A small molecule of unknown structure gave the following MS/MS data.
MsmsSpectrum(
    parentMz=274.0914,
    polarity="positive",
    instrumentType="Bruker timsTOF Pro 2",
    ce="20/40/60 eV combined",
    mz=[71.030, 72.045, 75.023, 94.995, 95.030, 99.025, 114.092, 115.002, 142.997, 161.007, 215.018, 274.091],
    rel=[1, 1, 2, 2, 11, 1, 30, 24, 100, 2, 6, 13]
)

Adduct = [M+H]+
Precursor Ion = C12H17FNO3S+
Formula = C12H16FNO3S
Groups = amide, benzene ring, aryl fluoride
Name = 3-(4-fluorobenzenesulfonyl)-N-propylpropanamide
Smiles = CCCNC(=O)CCS(=O)(=O)c1ccc(F)cc1
